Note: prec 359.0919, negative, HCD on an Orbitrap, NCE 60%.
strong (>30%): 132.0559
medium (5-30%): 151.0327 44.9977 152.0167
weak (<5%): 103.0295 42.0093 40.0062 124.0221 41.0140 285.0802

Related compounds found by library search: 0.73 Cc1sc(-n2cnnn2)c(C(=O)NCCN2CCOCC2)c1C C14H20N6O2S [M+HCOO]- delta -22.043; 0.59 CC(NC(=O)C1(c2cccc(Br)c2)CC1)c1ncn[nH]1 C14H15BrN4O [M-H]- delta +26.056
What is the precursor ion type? [M+HCOO]-
What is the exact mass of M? 314.0950
Formula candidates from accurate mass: C9H14F4N6S (+0.1 ppm), C19H16F2S (-1.2 ppm), C7H16F5N4O2P (+1.9 ppm), C8H19ClN6O3S (+2.9 ppm), C14H14N6OS (-4.1 ppm); 29 CHNOPSFCl formulas within 5 ppm
MolecularFormula: C14H14N6OS
Identify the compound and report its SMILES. Cc1sc(-n2cnnn2)c(C(=O)NCc2ccccn2)c1C
